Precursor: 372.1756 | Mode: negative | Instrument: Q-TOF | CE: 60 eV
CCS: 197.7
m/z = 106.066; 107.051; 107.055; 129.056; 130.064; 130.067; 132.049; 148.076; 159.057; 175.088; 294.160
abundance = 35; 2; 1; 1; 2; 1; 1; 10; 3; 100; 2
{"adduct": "[M-H]-", "formula": "C20H27N3O2S", "smiles": "Cc1c(NC(=O)C2CC23CCNCC3)cccc1C(=O)N1CCSCC1"}
